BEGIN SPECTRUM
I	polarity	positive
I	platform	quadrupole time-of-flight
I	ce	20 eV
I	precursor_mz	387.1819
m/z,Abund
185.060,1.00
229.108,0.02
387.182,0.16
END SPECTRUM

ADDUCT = [M+H]+
CANDIDATE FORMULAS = C23H22N4O2 (+0.9 ppm), C13H28F2N6OS2 (+3.1 ppm), C20H23F5N2 (-9.1 ppm); 91 CHNOPSFCl formulas within 10 ppm
FORMULA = C23H22N4O2
FRAGMENTS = 185.060 C12H9O2+
SMILES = COc1ccc(C(=O)N2CCC(c3nnc4ccccn34)CC2)c2ccccc12
